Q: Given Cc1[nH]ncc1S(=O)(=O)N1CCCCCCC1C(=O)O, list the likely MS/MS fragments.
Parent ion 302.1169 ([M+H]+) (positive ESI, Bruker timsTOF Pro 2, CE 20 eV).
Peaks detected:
83.061[5%] <C4H7N2+>
110.097[3%] <C7H12N+>
112.113[28%] <C7H14N+>
145.008[7%] <C4H5N2O2S+>
158.119[6%] <C8H16NO2+>
192.069[5%] <C7H14NO3S+>
256.112[100%] <C11H18N3O2S+>
302.117[98%] <C12H20N3O4S+>
